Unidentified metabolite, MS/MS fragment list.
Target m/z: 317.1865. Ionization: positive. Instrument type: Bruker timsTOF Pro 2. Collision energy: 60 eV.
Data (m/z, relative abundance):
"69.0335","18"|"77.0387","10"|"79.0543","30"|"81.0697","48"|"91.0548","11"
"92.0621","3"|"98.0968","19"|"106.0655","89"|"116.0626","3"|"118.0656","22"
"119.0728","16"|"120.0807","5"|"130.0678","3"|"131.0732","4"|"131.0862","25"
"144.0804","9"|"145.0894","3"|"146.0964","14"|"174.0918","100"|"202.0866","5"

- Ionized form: [M+H]+
- Composition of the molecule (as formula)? C18H24N2O3
- What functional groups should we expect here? amide; lactam; alcohol; benzene ring
- Canonical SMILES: O=C(Cc1ccc(N2CCCC2=O)cc1)NC1CCC(O)CC1
- What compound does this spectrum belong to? N-(4-hydroxycyclohexyl)-2-[4-(2-oxopyrrolidin-1-yl)phenyl]acetamide
